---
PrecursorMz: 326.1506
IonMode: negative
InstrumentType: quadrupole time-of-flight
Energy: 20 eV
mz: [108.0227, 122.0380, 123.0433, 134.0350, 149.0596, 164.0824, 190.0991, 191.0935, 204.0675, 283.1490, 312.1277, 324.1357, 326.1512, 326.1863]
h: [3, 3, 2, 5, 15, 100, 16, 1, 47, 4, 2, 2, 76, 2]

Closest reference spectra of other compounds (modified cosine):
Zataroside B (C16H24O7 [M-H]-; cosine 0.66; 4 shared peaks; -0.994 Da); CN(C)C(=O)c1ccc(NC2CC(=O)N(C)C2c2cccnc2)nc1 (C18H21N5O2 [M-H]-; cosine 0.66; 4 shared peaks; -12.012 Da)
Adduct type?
[M-H]-
What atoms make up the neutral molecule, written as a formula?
C18H21N3O3
What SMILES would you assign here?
COc1cccc2c1OCC(NC(=O)N(C)Cc1ccncc1)C2
